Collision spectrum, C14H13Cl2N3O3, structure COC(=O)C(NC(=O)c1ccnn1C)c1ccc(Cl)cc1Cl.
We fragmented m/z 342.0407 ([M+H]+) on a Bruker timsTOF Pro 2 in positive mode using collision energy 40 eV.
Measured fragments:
83.0606:15 109.0400:100 188.9869:16 199.9668:61 246.0428:23 282.0196:41
Ion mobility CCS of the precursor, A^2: 181.9
